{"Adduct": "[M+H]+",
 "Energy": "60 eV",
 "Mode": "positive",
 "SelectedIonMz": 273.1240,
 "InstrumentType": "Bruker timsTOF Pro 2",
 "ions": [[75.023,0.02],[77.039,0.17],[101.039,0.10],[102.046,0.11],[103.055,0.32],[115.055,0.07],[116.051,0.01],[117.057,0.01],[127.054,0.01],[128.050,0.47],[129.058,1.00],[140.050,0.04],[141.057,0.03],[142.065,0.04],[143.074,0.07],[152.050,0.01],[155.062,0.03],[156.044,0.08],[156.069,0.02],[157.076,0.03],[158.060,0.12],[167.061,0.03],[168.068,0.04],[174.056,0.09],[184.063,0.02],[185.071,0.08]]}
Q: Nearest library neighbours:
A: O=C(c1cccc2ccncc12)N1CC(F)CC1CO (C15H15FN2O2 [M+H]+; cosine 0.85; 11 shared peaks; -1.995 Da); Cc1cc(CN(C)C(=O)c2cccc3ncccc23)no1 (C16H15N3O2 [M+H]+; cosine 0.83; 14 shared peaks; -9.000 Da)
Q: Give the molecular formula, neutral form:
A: C15H16N2O3
Q: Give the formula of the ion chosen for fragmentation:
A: C15H17N2O3+
Q: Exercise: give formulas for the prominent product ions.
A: 158.060 C10H8NO+; 156.044 C10H6NO+; 129.058 C9H7N+; 128.050 C9H6N+; 77.039 C6H5+
Q: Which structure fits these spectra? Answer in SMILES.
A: C(C(=O)O)N(CCC)C(=O)c1cccc2ccncc12
